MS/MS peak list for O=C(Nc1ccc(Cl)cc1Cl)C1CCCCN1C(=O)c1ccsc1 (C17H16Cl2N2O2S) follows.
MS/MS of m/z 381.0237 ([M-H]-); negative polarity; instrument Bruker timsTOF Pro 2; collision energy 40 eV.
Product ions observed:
- Faint [below 5%]: 160.0757 [C10H10NO-]
- Moderate [5-30%]: 123.9960 [C6H3ClN-] / 166.0697 [C9H12NS-]
- Intense [above 30% of base peak]: 159.9724 [C6H4Cl2N-] / 194.0640 [C10H12NOS-]
CCS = 197.1
